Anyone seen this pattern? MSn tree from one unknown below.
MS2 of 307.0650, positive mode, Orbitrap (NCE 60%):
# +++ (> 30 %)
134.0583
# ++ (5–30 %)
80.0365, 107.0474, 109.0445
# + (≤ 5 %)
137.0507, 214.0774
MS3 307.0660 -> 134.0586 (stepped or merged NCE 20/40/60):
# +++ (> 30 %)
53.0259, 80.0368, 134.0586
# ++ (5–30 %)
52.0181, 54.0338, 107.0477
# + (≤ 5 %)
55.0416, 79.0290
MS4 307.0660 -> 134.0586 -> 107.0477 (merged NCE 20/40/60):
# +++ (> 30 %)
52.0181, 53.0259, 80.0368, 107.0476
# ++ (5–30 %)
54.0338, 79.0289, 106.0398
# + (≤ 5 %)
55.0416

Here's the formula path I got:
C13H12FN4O2S+ -(C7H6FO2S)-> C6H6N4+ -(CHN)-> C5H5N3+
Question: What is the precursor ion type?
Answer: [M+H]+
Question: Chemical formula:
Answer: C13H11FN4O2S
Question: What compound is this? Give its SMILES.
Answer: Cc1cc(S(=O)(=O)Nc2cccn3cnnc23)ccc1F
Question: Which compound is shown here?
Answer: 4-FLUORO-3-METHYL-N-{[1,2,4]TRIAZOLO[4,3-A]PYRIDIN-8-YL}BENZENE-1-SULFONAMIDE
